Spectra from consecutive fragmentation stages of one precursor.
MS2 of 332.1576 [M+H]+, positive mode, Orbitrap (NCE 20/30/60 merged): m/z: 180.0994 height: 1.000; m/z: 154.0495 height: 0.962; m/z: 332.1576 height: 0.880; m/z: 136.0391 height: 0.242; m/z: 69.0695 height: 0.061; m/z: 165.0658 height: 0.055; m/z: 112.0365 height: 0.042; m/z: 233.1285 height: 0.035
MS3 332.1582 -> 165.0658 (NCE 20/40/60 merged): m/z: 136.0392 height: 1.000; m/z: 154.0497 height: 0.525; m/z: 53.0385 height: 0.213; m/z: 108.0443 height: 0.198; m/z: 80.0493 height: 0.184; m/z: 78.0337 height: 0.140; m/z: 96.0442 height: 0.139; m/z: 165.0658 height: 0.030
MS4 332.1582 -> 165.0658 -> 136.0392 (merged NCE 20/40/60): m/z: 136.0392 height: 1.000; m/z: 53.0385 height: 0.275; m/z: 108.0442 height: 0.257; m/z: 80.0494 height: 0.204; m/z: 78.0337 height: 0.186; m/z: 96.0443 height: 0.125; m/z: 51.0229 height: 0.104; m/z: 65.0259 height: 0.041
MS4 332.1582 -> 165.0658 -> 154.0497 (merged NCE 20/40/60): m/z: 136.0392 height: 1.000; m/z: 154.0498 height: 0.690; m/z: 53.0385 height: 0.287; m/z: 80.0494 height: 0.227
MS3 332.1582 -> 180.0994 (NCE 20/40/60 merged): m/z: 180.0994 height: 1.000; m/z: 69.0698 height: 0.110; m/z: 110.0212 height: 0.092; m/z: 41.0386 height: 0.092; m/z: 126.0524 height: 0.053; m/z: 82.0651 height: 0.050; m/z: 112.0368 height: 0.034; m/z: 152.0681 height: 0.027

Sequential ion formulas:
C15H21F3N3O2+ -(C7H12F3N)-> C8H9N2O2+ -(CH3N)-> C7H6NO2+
C15H21F3N3O2+ -(C7H8N2O2)-> C8H13F3N+
- Which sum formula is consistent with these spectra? C15H20F3N3O2
- Candidate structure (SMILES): Cn1cccc(C(=O)NCC2CCN(CC(F)(F)F)CC2)c1=O
